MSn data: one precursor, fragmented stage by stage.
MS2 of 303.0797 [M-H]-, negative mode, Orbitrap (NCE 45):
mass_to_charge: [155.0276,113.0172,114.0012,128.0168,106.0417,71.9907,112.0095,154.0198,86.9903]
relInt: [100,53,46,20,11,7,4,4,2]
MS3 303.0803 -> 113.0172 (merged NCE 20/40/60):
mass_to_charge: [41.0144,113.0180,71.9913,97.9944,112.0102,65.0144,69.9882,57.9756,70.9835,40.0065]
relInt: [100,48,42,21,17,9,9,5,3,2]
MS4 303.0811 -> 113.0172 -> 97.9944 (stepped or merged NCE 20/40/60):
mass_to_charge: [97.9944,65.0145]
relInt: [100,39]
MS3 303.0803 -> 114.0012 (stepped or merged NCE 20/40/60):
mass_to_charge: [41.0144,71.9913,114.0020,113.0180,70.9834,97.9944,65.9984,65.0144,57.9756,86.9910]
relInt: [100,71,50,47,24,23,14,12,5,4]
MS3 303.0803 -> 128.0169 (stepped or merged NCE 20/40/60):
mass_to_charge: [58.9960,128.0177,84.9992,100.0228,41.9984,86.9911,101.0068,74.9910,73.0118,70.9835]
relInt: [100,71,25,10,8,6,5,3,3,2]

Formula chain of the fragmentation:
C15H15N2O3S- -(C11H10O3)-> C4H5N2S- -(CH3)-> C3H2N2S-
C15H15N2O3S- -(C10H9NO2)-> C5H6NOS-
Formula	C15H16N2O3S
Smiles	COc1ccc(CC(=O)Nc2nc(C)c(C(C)=O)s2)cc1
